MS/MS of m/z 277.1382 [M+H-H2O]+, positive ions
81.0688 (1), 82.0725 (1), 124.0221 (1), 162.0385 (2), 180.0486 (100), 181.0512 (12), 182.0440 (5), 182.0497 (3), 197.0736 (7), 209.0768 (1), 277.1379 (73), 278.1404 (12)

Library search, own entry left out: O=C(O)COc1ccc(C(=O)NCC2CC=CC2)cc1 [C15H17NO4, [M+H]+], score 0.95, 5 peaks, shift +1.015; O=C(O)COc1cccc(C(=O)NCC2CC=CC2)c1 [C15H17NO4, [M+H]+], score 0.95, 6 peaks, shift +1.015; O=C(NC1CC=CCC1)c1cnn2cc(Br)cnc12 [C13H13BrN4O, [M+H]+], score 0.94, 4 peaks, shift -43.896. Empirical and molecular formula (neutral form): C15H22N2O2S. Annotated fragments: 197.0736 C9H13N2OS+; 180.0486 C9H10NOS+. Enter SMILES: OC(CNC(=O)c1scnc1C1CCCC1)C1CCC1. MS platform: Bruker timsTOF Pro 2. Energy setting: 20 eV. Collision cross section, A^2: 165.1.
